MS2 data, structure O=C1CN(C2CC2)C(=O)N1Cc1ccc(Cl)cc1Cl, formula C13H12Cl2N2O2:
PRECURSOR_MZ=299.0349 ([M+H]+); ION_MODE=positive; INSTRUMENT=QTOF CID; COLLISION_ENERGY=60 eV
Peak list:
S >30%: 158.9776 [C7H5Cl2+] / 123.0004 [C7H4Cl+] / 89.0390 [C7H5+]
M 5-30%: 99.0012
W <5%: 132.9599 / 72.9848
